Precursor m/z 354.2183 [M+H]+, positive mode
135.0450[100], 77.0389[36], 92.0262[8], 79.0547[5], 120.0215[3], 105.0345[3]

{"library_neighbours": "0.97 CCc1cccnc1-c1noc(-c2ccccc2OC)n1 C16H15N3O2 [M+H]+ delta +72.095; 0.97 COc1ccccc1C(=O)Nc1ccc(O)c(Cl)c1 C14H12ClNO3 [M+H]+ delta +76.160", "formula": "C21H27N3O2", "diagnostic_ions": "135.0450 = methylenedioxybenzyl or methoxybenzoyl, 105.0345 = benzoyl, 77.0389 = phenyl", "rdbe": "10", "smiles": "c1ccc(OC)c(C(=O)Nc2ccc(CN3CCN(CC)CC3)cc2)c1", "instrument": "Bruker timsTOF Pro 2", "collision_energy": "60 eV", "ccs": "197.7"}
